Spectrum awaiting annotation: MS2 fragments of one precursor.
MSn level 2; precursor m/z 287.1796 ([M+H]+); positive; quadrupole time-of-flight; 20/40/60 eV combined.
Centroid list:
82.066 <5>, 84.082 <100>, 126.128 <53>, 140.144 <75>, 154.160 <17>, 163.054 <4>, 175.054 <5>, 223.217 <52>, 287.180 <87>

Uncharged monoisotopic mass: 286.1715. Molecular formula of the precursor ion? C14H27N2O2S+. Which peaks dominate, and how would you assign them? 140.144 C9H18N+, 126.128 C8H16N+, 84.082 C5H10N+. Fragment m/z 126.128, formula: C8H16N+. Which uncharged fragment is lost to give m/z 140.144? C5H9NO2S. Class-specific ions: 84.082 = tetrahydropyridinium (piperidine type). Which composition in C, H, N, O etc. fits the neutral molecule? C14H26N2O2S. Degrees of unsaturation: 3. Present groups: nitrile, sulfonamide, piperidine. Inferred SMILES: CC(C)(C#N)CS(=O)(=O)N1CCCC(C(C)(C)C)C1.
